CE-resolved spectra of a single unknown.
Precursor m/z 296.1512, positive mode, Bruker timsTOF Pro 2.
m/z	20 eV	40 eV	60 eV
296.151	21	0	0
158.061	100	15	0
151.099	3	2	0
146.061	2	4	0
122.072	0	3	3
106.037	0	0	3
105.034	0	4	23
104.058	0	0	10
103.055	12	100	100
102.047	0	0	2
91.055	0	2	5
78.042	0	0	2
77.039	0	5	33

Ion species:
[M+H]+
Dominant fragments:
158.061 C10H8NO+; 77.039 C6H5+
So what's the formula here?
C16H17N5O
Any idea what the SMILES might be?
c1ccc(-c2cnc(CNC3CCc4ncnn4C3)o2)cc1
